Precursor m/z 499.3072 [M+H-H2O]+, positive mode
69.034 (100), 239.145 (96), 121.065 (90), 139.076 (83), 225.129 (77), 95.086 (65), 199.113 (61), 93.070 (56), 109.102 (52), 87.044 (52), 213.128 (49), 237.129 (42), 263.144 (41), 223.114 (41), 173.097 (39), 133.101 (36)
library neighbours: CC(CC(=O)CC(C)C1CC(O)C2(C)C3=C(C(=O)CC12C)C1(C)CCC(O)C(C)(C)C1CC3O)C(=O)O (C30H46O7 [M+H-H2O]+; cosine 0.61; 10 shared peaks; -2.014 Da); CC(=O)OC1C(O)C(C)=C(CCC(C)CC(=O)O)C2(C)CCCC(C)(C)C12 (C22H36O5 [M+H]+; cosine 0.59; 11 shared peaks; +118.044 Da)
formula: C30H44O7
fragments: 239.145 C17H19O+; 121.065 C8H9O+; 69.034 C4H5O+
class: Lipids and lipid-like molecules > Prenol lipids
np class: Terpenoids > Triterpenoids
smiles: CC(CC(=O)CC(C)C1CC(=O)C2(C)C3=C(C(=O)CC12C)C1(C)CCC(O)C(C)(C)C1CC3O)C(=O)O
name: Ganoderic acid B
main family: Ganodermataceae
instrument: Orbitrap ID-X
collision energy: NCE 60%
